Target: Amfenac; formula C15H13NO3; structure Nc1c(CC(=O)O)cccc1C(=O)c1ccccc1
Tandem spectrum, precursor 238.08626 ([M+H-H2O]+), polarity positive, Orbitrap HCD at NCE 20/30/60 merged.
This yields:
95.04878 | 0.17 / 104.04913 | 0.18 (C7H6N+) / 105.03323 | 0.17 (C7H5O+) / 132.04410 | 0.17 (C8H6NO+) / 150.05463 | 0.11 (C8H8NO2+) / 195.06773 | 0.15 (C13H9NO+) / 210.09144 | 1.00 (C14H12NO+) / 238.08659 | 0.23 (C15H12NO2+)
